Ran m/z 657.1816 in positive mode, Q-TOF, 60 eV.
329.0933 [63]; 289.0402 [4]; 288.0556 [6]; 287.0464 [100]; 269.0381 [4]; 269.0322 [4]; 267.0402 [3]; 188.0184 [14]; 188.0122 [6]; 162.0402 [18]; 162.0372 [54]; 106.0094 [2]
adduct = [2M+H]+
neutral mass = 328.0857
formula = C15H15F3N2OS
precursor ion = C30H31F6N4O2S2+
fragments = 329.0933 C15H16F3N2OS+, 287.0464 C12H10F3N2OS+, 267.0402 C12H9F2N2OS+, 162.0372 C9H8NS+
groups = amide; benzene ring; thiazole; trifluoromethyl
smiles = CC(C)N(CC(F)(F)F)C(=O)c1ccc(-c2cscn2)cc1
name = N-(propan-2-yl)-4-(1,3-thiazol-4-yl)-N-(2,2,2-trifluoroethyl)benzamide
